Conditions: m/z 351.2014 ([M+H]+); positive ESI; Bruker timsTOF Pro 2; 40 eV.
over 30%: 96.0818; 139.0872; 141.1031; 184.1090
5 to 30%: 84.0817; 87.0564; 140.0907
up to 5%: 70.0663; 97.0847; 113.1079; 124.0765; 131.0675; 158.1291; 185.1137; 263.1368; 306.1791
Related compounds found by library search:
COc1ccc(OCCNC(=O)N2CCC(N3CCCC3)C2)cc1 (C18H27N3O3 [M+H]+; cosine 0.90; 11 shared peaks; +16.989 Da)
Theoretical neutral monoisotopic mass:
350.1930
Formula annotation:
C15H25F3N4O2
Peak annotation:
184.1090 C8H14N3O2+, 141.1031 C7H13N2O+, 96.0818 C6H10N+
Substructure-indicative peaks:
84.0817 = tetrahydropyridinium (piperidine type)
Structural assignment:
NC(=O)CN1CCC(NC(=O)NC2CCCC(C(F)(F)F)C2)CC1
